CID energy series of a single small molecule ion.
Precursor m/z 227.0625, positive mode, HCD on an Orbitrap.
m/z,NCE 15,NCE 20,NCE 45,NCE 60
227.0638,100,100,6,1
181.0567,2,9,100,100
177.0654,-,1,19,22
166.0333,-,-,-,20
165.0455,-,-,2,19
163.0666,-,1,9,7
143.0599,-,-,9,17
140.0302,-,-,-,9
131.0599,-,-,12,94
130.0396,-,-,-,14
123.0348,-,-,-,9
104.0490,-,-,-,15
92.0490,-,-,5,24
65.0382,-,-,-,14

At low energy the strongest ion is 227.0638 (C10H9F2N2O2+), but at high energy 181.0567 (C9H7F2N2+) outgrows it.
Adduct: [M+H]+
Formula: C10H8F2N2O2
Name: 2,2-difluoro-2-(1-methyl-1H-1,3-benzodiazol-2-yl)acetic acid
Smiles: Cn1c(C(F)(F)C(=O)O)nc2ccccc21
